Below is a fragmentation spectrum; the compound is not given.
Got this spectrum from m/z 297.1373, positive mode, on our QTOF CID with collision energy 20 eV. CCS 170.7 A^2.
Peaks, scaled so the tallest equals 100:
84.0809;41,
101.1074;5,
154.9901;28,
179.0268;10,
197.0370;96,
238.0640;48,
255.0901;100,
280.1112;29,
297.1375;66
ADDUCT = [M+H]+
NEUTRAL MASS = 296.1292
FRAGMENTS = 280.1112 C15H19ClNO2+; 255.0901 C12H16ClN2O2+; 238.0640 C12H13ClNO2+; 197.0370 C10H10ClO2+; 179.0268 C10H8ClO+; 154.9901 C7H4ClO2+; 101.1074 C5H13N2+; 84.0809 C5H10N+
NEUTRAL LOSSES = H3N (ammonia) to 280.1112; C3H6 (propene) to 255.0901
DIAGNOSTIC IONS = 84.0809 = tetrahydropyridinium (piperidine type)
FORMULA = C15H21ClN2O2
RDBE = 6
NAME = 1-[5-chloro-2-(propan-2-yloxy)benzoyl]piperidin-3-amine
SMILES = C(=O)(c1cc(Cl)ccc1OC(C)C)N1CCCC(N)C1
